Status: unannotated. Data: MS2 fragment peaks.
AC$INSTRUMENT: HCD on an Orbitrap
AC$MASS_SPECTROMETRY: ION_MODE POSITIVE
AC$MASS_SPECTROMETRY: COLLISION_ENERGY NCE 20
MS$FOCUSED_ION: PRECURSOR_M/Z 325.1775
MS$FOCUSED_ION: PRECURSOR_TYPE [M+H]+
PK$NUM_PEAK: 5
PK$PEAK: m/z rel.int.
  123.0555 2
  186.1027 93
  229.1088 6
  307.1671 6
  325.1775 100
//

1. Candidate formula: C17H20N6O
2. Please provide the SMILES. Cc1cc(C(=O)NCCc2nnc(-c3ccccc3)n2C)n(C)n1
